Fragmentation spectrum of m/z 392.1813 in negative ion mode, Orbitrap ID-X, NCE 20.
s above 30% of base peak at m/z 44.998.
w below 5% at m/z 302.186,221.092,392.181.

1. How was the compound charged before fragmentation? [M+HCOO]-
2. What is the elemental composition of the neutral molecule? C18H25N3O4
3. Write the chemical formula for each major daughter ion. 302.186 C17H24N3O2-; 44.998 CHO2-
4. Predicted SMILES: COc1ccc(N2CC(CNC(=O)NC3CCCCC3)OC2=O)cc1
